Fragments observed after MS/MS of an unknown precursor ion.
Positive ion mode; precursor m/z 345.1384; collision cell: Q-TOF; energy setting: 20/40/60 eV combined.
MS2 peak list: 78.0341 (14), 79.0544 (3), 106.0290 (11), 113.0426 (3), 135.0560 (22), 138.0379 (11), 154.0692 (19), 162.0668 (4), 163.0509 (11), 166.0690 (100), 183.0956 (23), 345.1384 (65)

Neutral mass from [M+H]+: 345.1384 - 1.0073 = 344.1311 Da.
Mass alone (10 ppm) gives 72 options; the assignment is C17H20N4O2S, error +1.2 ppm, RDBE 10.
My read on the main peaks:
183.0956 C9H15N2S+, loss of C8H6N2O2
166.0690 C9H12NS+, loss of C8H9N3O2
163.0509 C8H7N2O2+, loss of C9H14N2S
154.0692 C8H12NS+, loss of C9H9N3O2
135.0560 C7H7N2O+, loss of C10H14N2OS
106.0290 C6H4NO+, loss of C11H17N3OS
78.0341 C5H4N+, loss of C12H17N3O2S
Which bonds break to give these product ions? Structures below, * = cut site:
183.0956 *NCCc1nc2c(s1)CCCC2
166.0690 *CCc1nc2c(s1)CCCC2
163.0509 *C(=O)CNC(=O)c1ccccn1
154.0692 *Cc1nc2c(s1)CCCC2
ID: O=C(CNC(=O)c1ccccn1)NCCc1nc2c(s1)CCCC2  FORMULA: C17H20N4O2S
